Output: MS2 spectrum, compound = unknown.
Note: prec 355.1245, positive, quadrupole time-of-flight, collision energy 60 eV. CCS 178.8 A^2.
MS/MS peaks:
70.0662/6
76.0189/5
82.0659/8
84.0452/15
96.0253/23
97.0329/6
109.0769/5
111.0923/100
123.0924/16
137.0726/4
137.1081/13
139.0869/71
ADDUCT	[M+H]+
FORMULA	C15H19FN4O3S
NAME	5-fluoro-N-[(2R,3S)-2-(1,3,5-trimethyl-1H-pyrazol-4-yl)oxolan-3-yl]pyridine-3-sulfonamide
SMILES	Cc1nn(C)c(C)c1C1OCCC1NS(=O)(=O)c1cncc(F)c1
